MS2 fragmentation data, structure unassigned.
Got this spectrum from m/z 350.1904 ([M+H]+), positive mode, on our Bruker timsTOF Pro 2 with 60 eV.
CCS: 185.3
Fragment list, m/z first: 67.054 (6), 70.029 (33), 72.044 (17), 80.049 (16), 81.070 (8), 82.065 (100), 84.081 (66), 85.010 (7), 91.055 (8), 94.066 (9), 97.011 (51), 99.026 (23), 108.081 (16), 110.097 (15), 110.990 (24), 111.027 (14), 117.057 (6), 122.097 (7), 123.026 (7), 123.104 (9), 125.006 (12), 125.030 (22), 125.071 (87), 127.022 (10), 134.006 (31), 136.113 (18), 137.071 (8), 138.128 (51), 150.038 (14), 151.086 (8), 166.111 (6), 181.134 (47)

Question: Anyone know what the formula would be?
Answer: C18H27N3O2S
Question: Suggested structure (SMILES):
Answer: C1(c2cccs2)CN(C(=O)NC2CCN(CC(=C)C)CC2)CCO1
